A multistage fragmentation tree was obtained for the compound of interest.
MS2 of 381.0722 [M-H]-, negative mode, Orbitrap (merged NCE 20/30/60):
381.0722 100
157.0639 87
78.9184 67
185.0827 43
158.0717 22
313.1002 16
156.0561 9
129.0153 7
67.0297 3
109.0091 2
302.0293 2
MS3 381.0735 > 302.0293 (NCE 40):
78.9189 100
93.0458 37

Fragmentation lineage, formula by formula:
C19H18BrN4- -(C5H5N)-> C14H13BrN3-
formula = C19H19BrN4
smiles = Brc1cccc(C2(CNC(c3cccnc3)c3ncc[nH]3)CC2)c1
